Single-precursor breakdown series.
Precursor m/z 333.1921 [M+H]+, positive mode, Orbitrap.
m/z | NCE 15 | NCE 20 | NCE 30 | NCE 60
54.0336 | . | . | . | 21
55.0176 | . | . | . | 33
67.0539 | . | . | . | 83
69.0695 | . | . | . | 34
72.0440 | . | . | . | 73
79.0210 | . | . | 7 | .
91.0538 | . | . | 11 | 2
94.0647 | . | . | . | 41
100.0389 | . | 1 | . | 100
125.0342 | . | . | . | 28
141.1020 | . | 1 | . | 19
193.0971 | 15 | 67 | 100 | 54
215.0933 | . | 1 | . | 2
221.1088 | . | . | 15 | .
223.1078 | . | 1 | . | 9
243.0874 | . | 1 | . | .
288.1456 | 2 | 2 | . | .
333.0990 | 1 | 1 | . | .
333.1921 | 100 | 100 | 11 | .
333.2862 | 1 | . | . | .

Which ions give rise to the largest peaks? 141.1020 C7H13N2O+; 125.0342 C5H5N2O2+; 94.0647 C6H8N+; 72.0440 C3H6NO+; 69.0695 C5H9+; 67.0539 C5H7+; 55.0176 C3H3O+; 54.0336 C3H4N+
Which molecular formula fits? C17H24N4O3
Identify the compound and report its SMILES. O=C1CC2(CCN(C(=O)CCc3nnc(C4CCCC4)o3)C2)CN1
